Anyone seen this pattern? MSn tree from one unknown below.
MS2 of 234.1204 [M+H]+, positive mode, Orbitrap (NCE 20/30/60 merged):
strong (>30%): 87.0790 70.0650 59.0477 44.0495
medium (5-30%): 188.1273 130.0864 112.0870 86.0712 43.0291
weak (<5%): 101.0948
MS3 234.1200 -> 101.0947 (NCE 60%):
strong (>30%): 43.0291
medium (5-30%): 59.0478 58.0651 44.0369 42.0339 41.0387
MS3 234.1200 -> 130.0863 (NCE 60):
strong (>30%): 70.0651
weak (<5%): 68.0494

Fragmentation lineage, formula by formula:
C7H16N5O4+ -(C3H5N2O4)-> C4H11N3+
C7H16N5O4+ -(CH4N4O2)-> C6H12NO2+
Q: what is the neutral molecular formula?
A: C7H15N5O4
Q: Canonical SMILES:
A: COC(=O)C(N)CCCN=C(N)N[N+](=O)[O-]
